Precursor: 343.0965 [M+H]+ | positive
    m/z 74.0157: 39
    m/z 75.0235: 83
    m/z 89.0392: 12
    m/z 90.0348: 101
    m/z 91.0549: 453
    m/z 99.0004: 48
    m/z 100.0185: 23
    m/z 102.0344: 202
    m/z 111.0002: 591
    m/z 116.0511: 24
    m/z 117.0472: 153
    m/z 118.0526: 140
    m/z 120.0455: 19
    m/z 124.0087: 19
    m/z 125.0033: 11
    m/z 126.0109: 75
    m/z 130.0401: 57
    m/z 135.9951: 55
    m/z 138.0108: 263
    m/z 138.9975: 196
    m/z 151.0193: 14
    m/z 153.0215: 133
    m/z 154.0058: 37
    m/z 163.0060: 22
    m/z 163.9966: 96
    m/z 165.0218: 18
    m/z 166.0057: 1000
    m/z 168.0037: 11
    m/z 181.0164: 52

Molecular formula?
C17H15ClN4O2
Do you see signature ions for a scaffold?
91.0549 = benzyl/tropylium
Please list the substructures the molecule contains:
amide; aniline nitrogen; benzene ring; aryl chloride
2D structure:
NC(=O)c1cc(Cl)ccc1NCc1nnc(Cc2ccccc2)o1
Which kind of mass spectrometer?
Bruker timsTOF Pro 2
Energy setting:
60 eV
CCS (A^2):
181.9
